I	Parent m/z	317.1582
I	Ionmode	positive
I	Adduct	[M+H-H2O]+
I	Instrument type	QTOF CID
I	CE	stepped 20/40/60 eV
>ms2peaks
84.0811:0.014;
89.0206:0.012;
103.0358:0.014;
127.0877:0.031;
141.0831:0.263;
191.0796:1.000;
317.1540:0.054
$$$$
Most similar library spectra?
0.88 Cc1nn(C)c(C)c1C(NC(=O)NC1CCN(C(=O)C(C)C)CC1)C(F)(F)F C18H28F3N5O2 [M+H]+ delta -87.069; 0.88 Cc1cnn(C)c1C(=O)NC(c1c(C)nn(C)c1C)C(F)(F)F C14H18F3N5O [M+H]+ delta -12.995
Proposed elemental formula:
C14H21F3N4O2
Label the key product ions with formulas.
191.0796 C8H10F3N2+, 127.0877 C6H11N2O+
Structure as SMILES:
Cc1nn(C)c(C)c1C(NC(=O)NCC1(CO)CC1)C(F)(F)F
